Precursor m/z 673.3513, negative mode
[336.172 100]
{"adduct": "[2M-H]-", "neutral_mass": "337.1790", "formula": "C20H23N3O2", "instrument": "Bruker timsTOF Pro 2", "collision_energy": "60 eV", "ccs": "275.7"}
